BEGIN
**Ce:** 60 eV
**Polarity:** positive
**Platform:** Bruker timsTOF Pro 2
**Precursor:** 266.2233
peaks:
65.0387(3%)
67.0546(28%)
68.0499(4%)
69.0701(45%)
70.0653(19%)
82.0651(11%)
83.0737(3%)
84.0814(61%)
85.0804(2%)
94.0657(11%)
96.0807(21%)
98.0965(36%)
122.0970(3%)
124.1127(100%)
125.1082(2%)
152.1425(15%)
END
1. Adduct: [M+H]+
2. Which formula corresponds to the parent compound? C15H27N3O
3. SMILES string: NC(=O)C1CCCN1C1CCN(CC2CCC2)CC1
